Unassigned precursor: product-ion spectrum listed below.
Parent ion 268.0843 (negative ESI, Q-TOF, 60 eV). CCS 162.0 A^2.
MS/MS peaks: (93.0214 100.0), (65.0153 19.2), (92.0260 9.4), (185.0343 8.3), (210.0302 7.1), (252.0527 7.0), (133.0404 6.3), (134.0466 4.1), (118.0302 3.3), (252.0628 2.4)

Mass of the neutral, [M-H]- basis: 268.0843 + 1.0073 = 269.0916 Da
My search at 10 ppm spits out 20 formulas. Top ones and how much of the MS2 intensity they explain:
C13H11N5O2 +1.1 ppm, 100%
C8H14F3N5S -2.3 ppm, 94%
C10H12FN5O3 -3.1 ppm, 95%
C10H15ClF3N3 +3.4 ppm, 92%
C8H12ClN9 +4.3 ppm, 100%
No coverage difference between C13H11N5O2 and C8H12ClN9 was observed; formula = C13H11N5O2 (+1.1 ppm, RDBE 11).
Main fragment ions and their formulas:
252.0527 C12H6N5O2-, loss of CH4
134.0466 C5H4N5-, loss of C8H6O2
118.0302 C7H4NO-, loss of C6H6N4O
Pieces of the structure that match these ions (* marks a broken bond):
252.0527 *Oc1ccc(C(=O)Nc2ccnc3ncnn23)cc1
134.0466 *Nc1ccnc2ncnn12
118.0302 *NC(=O)c1ccc(*)cc1
Best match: 4-methoxy-N-{[1,2,4]triazolo[1,5-a]pyrimidin-7-yl}benzamide (C13H11N5O2), SMILES O(C)c1ccc(C(=O)Nc2ccnc3ncnn23)cc1
